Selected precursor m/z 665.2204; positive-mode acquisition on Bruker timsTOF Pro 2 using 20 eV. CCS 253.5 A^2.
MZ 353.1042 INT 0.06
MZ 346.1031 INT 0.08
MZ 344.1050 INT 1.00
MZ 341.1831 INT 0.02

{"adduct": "[2M+Na]+", "formula": "C15H19N3O3S", "rdbe": "8"}
